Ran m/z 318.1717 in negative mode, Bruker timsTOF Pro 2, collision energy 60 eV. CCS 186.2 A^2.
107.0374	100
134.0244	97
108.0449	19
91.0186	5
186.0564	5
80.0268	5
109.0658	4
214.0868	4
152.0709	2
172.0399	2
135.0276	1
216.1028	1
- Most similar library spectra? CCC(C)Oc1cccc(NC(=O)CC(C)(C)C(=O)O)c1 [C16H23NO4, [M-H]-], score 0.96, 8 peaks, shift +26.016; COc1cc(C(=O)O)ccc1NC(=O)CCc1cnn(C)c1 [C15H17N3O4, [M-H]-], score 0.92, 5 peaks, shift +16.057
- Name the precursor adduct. [M-H]-
- Formula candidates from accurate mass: C18H25NO4 (+1.9 ppm), C16H27F2NOS (+2.6 ppm), C16H22FN5O (-5.8 ppm), C13H25F4NO3 (+6.0 ppm), C13H23F2N5O2 (-9.4 ppm); 20 CHNOPSFCl formulas within 10 ppm
- Suggest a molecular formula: C18H25NO4
- What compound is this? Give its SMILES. CCC(C)Oc1cccc(NC(=O)C2CCCCC2C(=O)O)c1
